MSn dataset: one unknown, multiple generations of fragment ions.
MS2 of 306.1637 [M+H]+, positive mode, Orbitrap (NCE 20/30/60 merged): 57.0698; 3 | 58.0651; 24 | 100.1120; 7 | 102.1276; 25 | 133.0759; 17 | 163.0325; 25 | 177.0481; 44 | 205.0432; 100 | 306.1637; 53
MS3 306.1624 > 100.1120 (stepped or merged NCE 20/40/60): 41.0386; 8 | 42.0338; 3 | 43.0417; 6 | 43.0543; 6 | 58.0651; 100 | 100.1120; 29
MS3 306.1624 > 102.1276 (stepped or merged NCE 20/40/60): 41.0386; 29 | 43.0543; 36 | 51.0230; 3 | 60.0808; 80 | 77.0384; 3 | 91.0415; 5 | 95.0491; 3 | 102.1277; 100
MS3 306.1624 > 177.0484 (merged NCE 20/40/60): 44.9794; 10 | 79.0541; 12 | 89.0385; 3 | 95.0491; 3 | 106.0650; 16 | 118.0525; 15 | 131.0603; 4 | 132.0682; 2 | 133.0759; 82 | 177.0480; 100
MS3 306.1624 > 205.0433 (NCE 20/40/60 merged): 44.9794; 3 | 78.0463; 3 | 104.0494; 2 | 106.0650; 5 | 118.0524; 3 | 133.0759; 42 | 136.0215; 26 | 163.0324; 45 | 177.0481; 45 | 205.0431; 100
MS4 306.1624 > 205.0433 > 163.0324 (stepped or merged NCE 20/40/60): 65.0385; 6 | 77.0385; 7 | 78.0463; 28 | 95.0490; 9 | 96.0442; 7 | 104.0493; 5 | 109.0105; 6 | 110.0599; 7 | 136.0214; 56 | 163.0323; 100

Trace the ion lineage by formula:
C16H24N3OS+ -(C10H10N2OS)-> C6H14N+
C16H24N3OS+ -(C10H8N2OS)-> C6H16N+
C16H24N3OS+ -(C7H15NO)-> C9H9N2S+
C16H24N3OS+ -(C6H15N)-> C10H9N2OS+ -(C2H2O)-> C8H7N2S+
Write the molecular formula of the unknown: C16H23N3OS. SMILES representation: Cc1ccc2nc(SCC(=O)N(C(C)C)C(C)C)[nH]c2c1.
